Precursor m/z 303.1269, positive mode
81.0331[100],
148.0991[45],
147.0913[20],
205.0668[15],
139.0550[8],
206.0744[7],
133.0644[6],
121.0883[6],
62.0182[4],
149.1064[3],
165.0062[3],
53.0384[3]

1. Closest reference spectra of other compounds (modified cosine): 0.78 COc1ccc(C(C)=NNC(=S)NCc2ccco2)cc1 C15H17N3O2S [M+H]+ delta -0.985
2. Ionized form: [M+H]+
3. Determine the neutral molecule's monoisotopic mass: 302.1201
4. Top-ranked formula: C15H18N4OS
5. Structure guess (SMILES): CN(C)c1ccc(C=NNC(=S)NCc2ccco2)cc1
6. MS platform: Orbitrap ID-X
7. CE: 30% (normalized)
